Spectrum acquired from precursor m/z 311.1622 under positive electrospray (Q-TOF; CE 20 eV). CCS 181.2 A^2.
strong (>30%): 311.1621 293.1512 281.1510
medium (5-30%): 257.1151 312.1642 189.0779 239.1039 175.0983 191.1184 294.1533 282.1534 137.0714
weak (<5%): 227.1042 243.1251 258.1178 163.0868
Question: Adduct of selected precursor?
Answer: [M+H]+
Question: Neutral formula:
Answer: C16H18N6O
Question: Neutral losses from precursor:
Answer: H2O (water) to 293.1512; CH2O (formaldehyde) to 281.1510
Question: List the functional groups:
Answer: nitrile, pyrazole
Question: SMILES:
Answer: N#Cc1cnc(NC2CCOC2c2cnn(CC3CC3)c2)cn1
Question: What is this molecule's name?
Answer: 5-{[(2R,3S)-2-[1-(cyclopropylmethyl)-1H-pyrazol-4-yl]oxolan-3-yl]amino}pyrazine-2-carbonitrile
